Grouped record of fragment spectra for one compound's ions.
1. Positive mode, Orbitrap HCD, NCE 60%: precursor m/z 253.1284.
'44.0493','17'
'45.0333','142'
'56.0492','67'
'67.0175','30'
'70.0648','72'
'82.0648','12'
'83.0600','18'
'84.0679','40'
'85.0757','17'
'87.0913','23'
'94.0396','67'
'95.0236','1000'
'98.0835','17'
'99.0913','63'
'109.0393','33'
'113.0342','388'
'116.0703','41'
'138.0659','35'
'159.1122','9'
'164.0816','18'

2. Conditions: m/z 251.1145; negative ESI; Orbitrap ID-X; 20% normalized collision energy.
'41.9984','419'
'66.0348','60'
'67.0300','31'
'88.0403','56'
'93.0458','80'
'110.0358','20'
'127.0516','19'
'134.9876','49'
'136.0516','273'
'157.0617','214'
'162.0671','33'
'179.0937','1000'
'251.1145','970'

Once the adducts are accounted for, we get 252.1211 from 253.1284 as [M+H]+, 252.1218 from 251.1145 as [M-H]-.
Question: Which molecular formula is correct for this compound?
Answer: C11H16N4O3
Question: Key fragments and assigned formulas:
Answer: from the [M+H]+ precursor, 95.0236 C4H3N2O+; 94.0396 C4H4N3+; 70.0648 C4H8N+; 56.0492 C3H6N+; 45.0333 C2H5O+
Question: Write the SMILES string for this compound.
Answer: COCC(=O)N1CCN(C(=O)c2ccn[nH]2)CC1
